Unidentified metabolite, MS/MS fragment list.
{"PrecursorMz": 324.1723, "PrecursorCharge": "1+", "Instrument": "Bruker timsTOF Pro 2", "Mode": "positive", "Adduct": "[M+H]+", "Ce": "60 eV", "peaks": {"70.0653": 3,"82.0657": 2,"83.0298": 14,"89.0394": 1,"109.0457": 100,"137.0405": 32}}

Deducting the [M+H]+ adduct from the precursor gives 324.1723 - 1.0073 = 323.1650 Da.
28 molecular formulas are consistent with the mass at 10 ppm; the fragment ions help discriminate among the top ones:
C16H22FN3O3 +1.6 ppm, 100%
C13H23F2N3O4 -2.0 ppm, 100%
C9H19F2N9O2 +6.3 ppm, 100%
Fragment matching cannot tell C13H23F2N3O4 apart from C16H22FN3O3; the correct formula is C16H22FN3O3 (+1.6 ppm, RDBE 7).
Main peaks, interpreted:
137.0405 C8H6FO+, loss of C8H17N3O2
109.0457 C7H6F+, loss of C9H17N3O3; fluorobenzyl
Annotated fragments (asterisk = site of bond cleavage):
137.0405 *C(=O)c1cc(F)ccc1C
109.0457 *c1cc(F)ccc1C
The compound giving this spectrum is 2-({[4-(5-fluoro-2-methylbenzoyl)morpholin-2-yl]methyl}(methyl)amino)acetamide, C16H22FN3O3, SMILES Cc1ccc(F)cc1C(=O)N1CCOC(CN(C)CC(N)=O)C1.
